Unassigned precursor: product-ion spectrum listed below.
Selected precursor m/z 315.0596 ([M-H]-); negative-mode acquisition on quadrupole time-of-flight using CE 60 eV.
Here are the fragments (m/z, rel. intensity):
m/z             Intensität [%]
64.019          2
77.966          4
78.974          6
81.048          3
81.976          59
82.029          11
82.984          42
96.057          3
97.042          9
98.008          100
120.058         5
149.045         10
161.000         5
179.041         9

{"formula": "C11H16N4O3S2", "smiles": "Cc1cnc(C(C)(C)NS(=O)(=O)c2c(N)noc2C)s1"}
